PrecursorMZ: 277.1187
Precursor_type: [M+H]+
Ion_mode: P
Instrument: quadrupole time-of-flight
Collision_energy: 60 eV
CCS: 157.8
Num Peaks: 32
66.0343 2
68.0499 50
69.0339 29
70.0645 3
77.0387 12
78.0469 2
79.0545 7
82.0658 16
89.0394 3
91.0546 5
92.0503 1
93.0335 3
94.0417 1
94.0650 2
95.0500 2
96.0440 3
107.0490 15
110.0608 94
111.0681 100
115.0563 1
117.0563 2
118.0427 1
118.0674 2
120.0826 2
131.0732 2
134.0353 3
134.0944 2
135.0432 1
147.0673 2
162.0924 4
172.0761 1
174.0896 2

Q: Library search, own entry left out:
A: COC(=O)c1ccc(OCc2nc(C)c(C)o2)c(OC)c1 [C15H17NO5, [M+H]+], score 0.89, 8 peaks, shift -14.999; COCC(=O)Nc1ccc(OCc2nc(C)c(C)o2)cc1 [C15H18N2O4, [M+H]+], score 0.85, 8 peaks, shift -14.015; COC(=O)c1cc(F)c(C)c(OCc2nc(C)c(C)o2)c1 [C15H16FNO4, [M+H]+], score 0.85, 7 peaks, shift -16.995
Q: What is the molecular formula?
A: C14H16N2O4
Q: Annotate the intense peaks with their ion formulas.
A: 111.0681 C6H9NO+, 110.0608 C6H8NO+, 107.0490 C7H7O+, 91.0546 C7H7+, 82.0658 C5H8N+, 79.0545 C6H7+, 77.0387 C6H5+, 68.0499 C4H6N+
Q: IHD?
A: 8
Q: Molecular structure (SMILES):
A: Cc1nc(COc2ccc(OCC(N)=O)cc2)oc1C
